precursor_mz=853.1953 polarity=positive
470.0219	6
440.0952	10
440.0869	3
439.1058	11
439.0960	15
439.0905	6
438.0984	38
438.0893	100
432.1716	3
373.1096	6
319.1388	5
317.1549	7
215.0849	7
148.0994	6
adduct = [2M+Na]+
formula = C20H21N3O3S2
groups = amide, alcohol, thioether, benzene ring, thiophene, pyrimidine
smiles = O=C(NCCCO)c1ccc(CSc2nc3sc4c(c3c(=O)[nH]2)CCC4)cc1
instrument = Bruker timsTOF Pro 2
collision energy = 60 eV
ccs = 276.1
